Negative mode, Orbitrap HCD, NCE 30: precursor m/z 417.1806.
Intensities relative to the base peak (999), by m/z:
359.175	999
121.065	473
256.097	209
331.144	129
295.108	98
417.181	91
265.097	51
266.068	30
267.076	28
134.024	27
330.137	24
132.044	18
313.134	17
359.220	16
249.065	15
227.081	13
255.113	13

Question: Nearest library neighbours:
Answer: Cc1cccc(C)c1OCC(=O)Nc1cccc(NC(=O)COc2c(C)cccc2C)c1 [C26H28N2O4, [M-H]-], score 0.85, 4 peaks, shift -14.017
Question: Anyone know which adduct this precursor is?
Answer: [M-H]-
Question: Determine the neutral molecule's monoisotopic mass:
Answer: 418.1893
Question: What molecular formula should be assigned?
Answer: C25H26N2O4
Question: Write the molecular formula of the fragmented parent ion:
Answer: C25H25N2O4-
Question: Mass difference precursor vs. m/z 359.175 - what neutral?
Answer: C2H2O2
Question: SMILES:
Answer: c1cccc(NC(=O)c2cccc(NC(=O)COc3c(C)cccc3C)c2)c1OCC
